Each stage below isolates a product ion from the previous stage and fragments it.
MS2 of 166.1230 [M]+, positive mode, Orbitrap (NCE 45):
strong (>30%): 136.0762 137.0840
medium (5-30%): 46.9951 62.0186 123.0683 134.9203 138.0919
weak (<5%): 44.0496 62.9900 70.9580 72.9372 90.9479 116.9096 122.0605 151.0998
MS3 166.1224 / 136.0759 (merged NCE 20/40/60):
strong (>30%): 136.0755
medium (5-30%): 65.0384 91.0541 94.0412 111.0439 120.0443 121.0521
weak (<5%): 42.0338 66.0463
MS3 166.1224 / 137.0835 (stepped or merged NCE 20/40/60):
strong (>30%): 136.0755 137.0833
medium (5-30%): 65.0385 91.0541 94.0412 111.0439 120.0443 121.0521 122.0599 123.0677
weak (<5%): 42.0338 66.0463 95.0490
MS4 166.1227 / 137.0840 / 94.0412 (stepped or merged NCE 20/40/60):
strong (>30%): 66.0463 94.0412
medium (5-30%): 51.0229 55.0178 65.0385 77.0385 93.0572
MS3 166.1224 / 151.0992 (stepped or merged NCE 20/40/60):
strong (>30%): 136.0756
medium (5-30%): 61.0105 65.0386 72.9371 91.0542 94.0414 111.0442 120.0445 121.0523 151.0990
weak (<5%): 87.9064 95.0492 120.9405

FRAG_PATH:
C10H16NO+, minus C2H6 gives C8H10NO+
C10H16NO+, minus C2H5 gives C8H11NO+, minus C2H5N gives C6H6O+
C10H16NO+, minus CH3 gives C9H13NO+
formula	C10H16NO+
class	Benzenoids > Benzene and substituted derivatives > Aniline and substituted anilines
smiles	CC[N+](C)(C)c1cccc(O)c1
name	edrophonium
